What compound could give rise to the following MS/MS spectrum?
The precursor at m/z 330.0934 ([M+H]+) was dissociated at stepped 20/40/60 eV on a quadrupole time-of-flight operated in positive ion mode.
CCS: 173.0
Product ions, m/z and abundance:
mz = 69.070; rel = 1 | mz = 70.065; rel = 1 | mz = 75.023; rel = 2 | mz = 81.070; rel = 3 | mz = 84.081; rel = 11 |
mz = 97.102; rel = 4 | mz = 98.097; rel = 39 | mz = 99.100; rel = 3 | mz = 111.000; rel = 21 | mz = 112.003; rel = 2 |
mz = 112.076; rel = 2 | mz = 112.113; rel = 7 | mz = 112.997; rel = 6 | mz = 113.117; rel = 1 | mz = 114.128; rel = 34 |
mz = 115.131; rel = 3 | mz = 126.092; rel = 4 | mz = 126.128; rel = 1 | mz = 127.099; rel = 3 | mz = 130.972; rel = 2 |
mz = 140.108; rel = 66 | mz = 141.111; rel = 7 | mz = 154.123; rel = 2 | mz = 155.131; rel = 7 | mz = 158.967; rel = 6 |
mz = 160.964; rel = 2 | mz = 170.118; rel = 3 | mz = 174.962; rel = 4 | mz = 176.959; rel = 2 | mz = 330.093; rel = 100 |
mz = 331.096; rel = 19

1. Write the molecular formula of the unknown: C15H20ClNO3S
2. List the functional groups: amide; sulfone; benzene ring; piperidine; aryl chloride
3. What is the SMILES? CC1CC(C)CN(C(=O)CS(=O)(=O)c2cccc(Cl)c2)C1
